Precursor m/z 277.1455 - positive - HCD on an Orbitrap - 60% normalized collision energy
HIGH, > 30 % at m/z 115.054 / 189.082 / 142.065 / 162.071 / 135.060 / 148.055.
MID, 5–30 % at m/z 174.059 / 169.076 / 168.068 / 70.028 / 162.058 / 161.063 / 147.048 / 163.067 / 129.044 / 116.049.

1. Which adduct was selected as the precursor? [M+H]+
2. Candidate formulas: C14H17FN4O (-1.5 ppm), C6H19ClF2N8 (-2.5 ppm), C9H17F5N4 (+3.2 ppm), C16H21ClN2 (-4.0 ppm), C9H20N6O2S (+5.0 ppm); 10 CHNOPSFCl formulas within 5 ppm
3. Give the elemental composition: C14H17FN4O
4. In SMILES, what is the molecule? C(=O)(NCC)NC(C)c1ccc(-n2cccn2)c(F)c1
